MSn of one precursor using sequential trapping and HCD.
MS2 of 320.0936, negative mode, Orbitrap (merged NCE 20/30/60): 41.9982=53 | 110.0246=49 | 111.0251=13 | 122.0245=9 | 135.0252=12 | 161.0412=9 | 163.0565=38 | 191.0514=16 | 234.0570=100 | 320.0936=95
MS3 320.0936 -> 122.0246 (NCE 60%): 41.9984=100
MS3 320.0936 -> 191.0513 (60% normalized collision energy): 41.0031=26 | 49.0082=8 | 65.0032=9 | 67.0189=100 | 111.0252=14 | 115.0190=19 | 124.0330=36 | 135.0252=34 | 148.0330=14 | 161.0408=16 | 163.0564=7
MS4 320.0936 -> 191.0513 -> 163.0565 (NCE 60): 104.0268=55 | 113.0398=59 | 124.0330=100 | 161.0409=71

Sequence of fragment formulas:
C16H15FNO5- -(C10H11FO3)-> C6H4NO2-
C16H15FNO5- -(C5H7NO3)-> C11H8FO2- -(CO)-> C10H8FO-
- which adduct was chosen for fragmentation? [M-H]-
- Empirical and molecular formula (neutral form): C16H16FNO5
- Give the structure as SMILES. CC(CC(=O)O)NC(=O)c1ccc(COc2ccc(F)cc2)o1
